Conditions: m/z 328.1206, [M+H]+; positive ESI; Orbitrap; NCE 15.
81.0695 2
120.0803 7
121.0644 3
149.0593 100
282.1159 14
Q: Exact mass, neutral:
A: 327.1140
Q: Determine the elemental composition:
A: C15H21NO5S
Q: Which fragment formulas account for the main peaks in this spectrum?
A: 282.1159 C14H20NO3S+, 149.0593 C9H9O2+, 120.0803 C8H10N+
Q: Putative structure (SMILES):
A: Cc1cccc(C(NS(=O)(=O)CC2CCCCO2)C(=O)O)c1
